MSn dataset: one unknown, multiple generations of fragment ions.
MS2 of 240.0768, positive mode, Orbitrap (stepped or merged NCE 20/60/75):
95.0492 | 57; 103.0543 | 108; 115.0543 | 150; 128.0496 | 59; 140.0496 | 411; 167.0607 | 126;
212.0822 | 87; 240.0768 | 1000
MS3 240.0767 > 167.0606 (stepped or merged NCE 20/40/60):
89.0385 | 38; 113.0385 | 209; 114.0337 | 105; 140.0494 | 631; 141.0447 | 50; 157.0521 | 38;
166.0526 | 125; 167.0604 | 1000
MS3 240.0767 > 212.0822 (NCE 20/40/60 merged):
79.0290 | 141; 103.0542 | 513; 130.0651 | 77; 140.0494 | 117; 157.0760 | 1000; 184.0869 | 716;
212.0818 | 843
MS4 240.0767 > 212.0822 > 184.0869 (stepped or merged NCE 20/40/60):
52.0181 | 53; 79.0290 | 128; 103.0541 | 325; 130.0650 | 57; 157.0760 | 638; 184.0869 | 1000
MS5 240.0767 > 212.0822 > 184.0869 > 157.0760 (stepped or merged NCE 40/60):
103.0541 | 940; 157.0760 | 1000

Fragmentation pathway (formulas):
C13H10N3O2+ -(CO)-> C12H10N3O+ -(CO)-> C11H10N3+ -(CHN)-> C10H9N2+
Adduct	[M+H]+
Formula	C13H9N3O2
Smiles	O=C(O)c1cnn2c(-c3ccccc3)ccnc12
